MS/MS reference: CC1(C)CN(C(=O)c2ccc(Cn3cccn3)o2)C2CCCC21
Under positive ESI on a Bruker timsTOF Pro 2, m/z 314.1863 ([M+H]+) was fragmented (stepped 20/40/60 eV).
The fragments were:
m/z:
81.034; 109.102; 218.155; 246.150
relative abundance:
27; 2; 23; 100
Collision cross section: 176.0
